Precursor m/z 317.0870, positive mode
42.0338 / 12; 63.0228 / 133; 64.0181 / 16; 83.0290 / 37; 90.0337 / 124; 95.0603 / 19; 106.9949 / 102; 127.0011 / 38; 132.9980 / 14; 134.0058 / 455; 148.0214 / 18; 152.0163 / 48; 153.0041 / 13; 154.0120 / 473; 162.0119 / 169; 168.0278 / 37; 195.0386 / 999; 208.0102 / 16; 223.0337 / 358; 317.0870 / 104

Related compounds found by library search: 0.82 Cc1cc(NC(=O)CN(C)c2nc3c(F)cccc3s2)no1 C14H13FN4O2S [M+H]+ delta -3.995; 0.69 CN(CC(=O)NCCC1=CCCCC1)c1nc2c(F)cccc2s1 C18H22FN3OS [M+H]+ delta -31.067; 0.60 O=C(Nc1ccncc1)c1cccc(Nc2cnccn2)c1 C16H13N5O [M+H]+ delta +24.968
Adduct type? [M+H]+
Formula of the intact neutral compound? C15H13FN4OS
Compute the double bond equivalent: 11
SMILES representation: CN(CC(=O)Nc1cccnc1)c1nc2c(F)cccc2s1
MS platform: Orbitrap ID-X, MSn scans merged into one pseudo-MS2
Energy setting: merged NCE 20/30/40/60
